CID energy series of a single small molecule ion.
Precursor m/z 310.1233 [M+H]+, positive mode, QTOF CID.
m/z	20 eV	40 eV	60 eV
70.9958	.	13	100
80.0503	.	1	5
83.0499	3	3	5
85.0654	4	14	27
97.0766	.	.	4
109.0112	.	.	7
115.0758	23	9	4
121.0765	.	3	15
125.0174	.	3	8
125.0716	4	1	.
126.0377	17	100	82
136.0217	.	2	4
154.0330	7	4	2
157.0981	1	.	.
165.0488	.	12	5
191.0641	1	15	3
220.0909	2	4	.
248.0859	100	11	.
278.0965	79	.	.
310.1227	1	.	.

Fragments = 278.0965 C13H16N3O2S+; 248.0859 C12H14N3OS+; 126.0377 C6H8NS+; 121.0765 C7H9N2+; 115.0758 C6H11O2+; 85.0654 C5H9O+
Formula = C14H19N3O3S
Smiles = CCc1nc(Cc2nc(C3(OC)CCOCC3)no2)cs1
